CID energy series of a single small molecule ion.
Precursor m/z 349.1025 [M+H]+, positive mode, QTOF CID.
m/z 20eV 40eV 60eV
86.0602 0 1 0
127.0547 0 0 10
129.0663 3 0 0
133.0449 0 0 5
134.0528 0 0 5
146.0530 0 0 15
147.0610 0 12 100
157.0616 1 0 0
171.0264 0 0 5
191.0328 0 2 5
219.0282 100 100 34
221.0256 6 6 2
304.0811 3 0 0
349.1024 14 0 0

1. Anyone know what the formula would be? C17H17FN2O3S
2. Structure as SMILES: Cc1sc(C(=O)N2CCOC(C(N)=O)C2)cc1-c1ccc(F)cc1
